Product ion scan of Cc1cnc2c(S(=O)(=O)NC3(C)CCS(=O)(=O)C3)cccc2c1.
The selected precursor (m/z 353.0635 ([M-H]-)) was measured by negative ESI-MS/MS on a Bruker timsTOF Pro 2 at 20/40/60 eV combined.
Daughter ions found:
#Ion m/z,INTENSITY %
63.963,30
78.987,95
156.082,19
157.077,7
221.039,10
353.064,100
Collision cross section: 178.3
